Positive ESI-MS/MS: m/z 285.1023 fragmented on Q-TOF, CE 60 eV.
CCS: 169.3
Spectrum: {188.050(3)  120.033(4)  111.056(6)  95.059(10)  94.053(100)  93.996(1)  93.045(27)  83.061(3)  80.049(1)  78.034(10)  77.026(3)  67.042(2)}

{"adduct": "[M+H]+", "formula": "C11H16N4O3S", "smiles": "CNS(=O)(=O)c1ccc(NC(=O)NC2CCC2)nc1"}
